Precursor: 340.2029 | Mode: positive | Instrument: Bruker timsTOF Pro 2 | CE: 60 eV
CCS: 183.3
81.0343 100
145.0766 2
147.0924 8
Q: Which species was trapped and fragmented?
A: [M+H]+
Q: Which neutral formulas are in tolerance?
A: C14H31Cl2N5 (-0.1 ppm), C10H26FN9OS (-2.6 ppm), C20H25N3O2 (+2.8 ppm), C14H30ClN3O4 (+9.3 ppm); 29 CHNOPSFCl formulas within 10 ppm
Q: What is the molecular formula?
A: C20H25N3O2
Q: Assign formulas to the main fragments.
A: 147.0924 C9H11N2+; 81.0343 C5H5O+
Q: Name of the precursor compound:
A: N-cyclopentyl-N-[(furan-2-yl)methyl]-4-(pyrrolidin-1-yl)pyridine-2-carboxamide
Q: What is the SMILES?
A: O=C(c1cc(N2CCCC2)ccn1)N(Cc1ccco1)C1CCCC1
